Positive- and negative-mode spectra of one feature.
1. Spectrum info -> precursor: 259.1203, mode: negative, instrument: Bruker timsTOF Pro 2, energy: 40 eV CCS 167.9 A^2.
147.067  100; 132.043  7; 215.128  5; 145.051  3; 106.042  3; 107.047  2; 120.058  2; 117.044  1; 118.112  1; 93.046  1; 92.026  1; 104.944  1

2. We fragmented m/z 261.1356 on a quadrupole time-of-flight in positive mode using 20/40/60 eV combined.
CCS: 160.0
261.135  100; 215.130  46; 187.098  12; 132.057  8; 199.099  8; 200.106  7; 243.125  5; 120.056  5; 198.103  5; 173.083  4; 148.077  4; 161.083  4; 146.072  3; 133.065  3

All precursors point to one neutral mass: 260.1276 from 259.1203 as [M-H]-, 260.1283 from 261.1356 as [M+H]+.
- What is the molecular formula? C13H16N4O2
- Fragmentation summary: from the [M-H]- precursor, 147.067 C7H7N4-; 145.051 C7H5N4-
- Structure, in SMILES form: Cc1cc2c(N3CCC(C)(C(=O)O)C3)nccn2n1
